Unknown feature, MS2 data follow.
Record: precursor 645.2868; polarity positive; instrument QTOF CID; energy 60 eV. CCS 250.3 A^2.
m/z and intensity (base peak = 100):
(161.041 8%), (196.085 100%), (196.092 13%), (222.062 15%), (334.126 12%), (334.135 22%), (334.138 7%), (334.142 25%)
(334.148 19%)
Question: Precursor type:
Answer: [2M+Na]+
Question: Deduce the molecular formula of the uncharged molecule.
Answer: C15H17N7O
Question: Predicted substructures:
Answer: urea; benzene ring; pyrazole
Question: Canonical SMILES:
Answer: Cn1ncnc1CNC(=O)NCc1ccccc1-n1cccn1
